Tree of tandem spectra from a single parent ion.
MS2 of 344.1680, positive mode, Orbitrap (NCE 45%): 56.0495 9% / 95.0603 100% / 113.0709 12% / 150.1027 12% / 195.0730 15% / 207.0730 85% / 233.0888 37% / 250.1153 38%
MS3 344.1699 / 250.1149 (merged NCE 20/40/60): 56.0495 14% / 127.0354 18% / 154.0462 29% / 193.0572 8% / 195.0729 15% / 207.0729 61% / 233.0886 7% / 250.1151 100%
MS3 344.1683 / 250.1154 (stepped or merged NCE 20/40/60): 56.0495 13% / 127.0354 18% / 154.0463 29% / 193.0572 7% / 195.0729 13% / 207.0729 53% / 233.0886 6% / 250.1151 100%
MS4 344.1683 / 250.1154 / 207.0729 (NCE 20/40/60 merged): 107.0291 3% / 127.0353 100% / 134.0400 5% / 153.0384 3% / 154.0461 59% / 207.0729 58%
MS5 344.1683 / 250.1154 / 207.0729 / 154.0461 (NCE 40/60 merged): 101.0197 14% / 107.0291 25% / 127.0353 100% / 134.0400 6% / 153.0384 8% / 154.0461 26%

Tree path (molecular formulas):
C18H20F2N5+, minus C5H6N2 gives C13H14F2N3+, minus C2H5N gives C11H9F2N2+, minus C3H3N gives C8H6F2N+
1. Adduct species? [M+H]+
2. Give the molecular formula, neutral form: C18H19F2N5
3. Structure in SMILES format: c1(F)ccc(-c2cn3c(n2)CCC(NCc2[nH]ncc2C)C3)c(F)c1
